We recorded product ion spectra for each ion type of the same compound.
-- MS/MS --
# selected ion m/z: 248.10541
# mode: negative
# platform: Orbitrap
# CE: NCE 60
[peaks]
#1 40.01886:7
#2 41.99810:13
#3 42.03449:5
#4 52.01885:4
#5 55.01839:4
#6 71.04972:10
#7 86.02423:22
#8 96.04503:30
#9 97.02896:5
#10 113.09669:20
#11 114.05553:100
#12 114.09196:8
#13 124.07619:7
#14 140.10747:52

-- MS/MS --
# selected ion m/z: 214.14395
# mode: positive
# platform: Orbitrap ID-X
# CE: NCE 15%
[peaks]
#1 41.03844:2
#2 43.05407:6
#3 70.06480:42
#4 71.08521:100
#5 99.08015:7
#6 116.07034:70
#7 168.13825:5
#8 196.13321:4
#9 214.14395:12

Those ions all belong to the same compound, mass 213.1360 from 248.10541 as [M+Cl]-; 213.1367 from 214.14395 as [M+H]+.
Formula: C11H19NO3
Fragments: from the [M+H]+ precursor, 116.07034 C5H10NO2+; 99.08015 C6H11O+; 71.08521 C5H11+; 70.06480 C4H8N+; 43.05407 C3H7+
Smiles: CC(C)C(C)C(=O)NC1(C(=O)O)CCC1
Name: 1-(2,3-dimethylbutanamido)cyclobutane-1-carboxylic acid
